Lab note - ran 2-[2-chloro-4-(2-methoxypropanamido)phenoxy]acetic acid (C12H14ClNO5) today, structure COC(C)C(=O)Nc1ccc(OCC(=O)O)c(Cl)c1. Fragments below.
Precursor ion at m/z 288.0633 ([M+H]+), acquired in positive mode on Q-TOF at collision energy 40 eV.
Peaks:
dominant, > 30 %: m/z 169.029 119.073 180.021 [C9H7ClNO+] 168.021 [C8H7ClNO+] 117.058 152.027 [C8H7ClN+] 154.042 [C8H9ClN+]
intermediate, 5–30 %: m/z 134.061 118.065 170.037 [C8H9ClNO+] 147.068 [C9H9NO+] 162.055 [C9H8NO2+] 106.066 228.043 [C10H11ClNO3+] 146.060 [C9H8NO+] 208.016 [C10H7ClNO2+] 140.026 [C7H7ClN+] 196.016 [C9H7ClNO2+] 182.038 [C9H9ClNO+] 91.055
CCS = 167.7
